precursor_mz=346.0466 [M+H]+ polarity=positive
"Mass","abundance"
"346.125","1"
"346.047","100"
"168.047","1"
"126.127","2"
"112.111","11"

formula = C14H20BrNO2S
fragments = 112.111 C7H14N+
smiles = CC(CS(=O)(=O)c1ccc(Br)cc1)N1CCCCC1
instrument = Orbitrap ID-X
collision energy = 20% (normalized)
